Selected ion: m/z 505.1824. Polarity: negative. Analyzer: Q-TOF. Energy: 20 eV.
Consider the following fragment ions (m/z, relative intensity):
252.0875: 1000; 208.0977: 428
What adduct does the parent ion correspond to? [2M-H]-
Empirical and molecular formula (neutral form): C12H15NO5
Connectivity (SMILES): CC(NC(=O)c1ccc(C(=O)O)o1)C1CCCO1
Name: 5-{[1-(oxolan-2-yl)ethyl]carbamoyl}furan-2-carboxylic acid
